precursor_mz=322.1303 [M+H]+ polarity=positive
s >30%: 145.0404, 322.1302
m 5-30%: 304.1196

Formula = C17H15N5O2
Neutral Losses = H2O (water) to 304.1196
Smiles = Cc1ccc(-c2n[nH]c(NC(=O)c3cccc4cn[nH]c34)c2C)o1
Name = N-[4-methyl-3-(5-methylfuran-2-yl)-1H-pyrazol-5-yl]-1H-indazole-7-carboxamide
Instrument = Bruker timsTOF Pro 2
Collision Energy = 20 eV
Ccs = 175.1
